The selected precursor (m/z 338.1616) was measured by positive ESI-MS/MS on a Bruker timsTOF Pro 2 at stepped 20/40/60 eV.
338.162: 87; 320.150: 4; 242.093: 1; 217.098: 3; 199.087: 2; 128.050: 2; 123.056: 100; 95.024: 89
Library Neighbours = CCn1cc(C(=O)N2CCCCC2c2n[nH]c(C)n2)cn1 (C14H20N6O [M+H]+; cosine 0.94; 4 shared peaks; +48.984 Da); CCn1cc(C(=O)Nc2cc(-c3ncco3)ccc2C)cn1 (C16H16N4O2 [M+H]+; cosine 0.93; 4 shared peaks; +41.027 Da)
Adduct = [M+H]+
Formula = C18H19N5O2
Rdbe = 12
Smiles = c1(C(=O)NCC)cc(NC(=O)c2cnn(CC)c2)nc2ccccc12
